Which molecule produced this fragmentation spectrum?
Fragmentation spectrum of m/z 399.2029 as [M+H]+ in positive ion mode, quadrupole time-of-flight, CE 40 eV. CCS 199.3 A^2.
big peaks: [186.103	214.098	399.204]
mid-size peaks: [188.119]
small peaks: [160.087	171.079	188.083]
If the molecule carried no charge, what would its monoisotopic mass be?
398.1954
Identify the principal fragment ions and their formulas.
214.098 C12H12N3O+; 188.119 C11H14N3+; 188.083 C10H10N3O+; 186.103 C11H12N3+; 160.087 C9H10N3+
Annotation, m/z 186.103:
C11H12N3+
The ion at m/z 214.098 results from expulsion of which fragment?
C9H15NO3
Which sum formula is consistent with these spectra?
C21H26N4O4
Substructure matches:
carboxylic acid; amide; pyridine; pyrrolidine; pyrazole
Annotated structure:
Cc1nn(C)c2nc(C3CC3)cc(C(=O)N3CC(C(=O)O)C(C4CCOC4)C3)c12
